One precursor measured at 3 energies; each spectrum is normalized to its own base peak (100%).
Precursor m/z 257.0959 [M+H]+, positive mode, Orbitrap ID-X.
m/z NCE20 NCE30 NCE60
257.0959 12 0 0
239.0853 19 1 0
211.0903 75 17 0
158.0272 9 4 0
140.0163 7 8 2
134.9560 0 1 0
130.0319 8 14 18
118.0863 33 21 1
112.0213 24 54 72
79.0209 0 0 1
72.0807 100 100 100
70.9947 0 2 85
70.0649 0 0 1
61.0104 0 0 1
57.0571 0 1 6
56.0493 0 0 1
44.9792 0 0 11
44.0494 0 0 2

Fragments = 239.0853 C11H15N2O2S+; 211.0903 C10H15N2OS+; 118.0863 C5H12NO2+; 112.0213 C5H6NS+; 72.0807 C4H10N+
Formula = C11H16N2O3S
Smiles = CCC(C(=O)O)N(C)C(=O)Cc1csc(C)n1
